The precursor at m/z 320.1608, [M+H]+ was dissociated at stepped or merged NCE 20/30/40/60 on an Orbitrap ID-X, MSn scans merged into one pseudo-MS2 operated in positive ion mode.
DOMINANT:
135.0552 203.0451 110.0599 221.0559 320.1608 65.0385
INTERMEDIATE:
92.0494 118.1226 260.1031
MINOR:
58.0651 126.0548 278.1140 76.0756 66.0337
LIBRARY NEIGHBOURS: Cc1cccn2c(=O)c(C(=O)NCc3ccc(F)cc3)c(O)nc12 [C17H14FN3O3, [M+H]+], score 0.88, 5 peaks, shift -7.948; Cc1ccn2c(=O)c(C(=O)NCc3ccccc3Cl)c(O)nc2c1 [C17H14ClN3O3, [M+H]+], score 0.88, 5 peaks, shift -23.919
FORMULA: C16H21N3O4
FRAGMENTS: 260.1031 C13H14N3O3+, 203.0451 C10H7N2O3+, 135.0552 C7H7N2O+, 118.1226 C6H16NO+, 110.0599 C6H8NO+, 65.0385 C5H5+
SMILES: C(CCOC(C)C)NC(=O)c1c(O)nc2cc(C)ccn2c1=O
